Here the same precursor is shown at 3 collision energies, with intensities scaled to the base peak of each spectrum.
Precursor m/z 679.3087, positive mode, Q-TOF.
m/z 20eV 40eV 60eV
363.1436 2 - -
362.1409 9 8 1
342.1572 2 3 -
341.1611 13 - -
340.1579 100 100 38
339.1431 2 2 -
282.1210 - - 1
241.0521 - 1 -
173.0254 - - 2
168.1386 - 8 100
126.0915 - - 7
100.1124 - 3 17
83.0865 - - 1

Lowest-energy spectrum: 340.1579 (C17H26NO4S+) on top. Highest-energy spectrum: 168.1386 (C10H18NO+) on top.
ADDUCT	[2M+H]+
FORMULA	C17H25NO4S
SMILES	CC1CCN(C(=O)CCCOc2ccc(S(C)(=O)=O)cc2)CC1
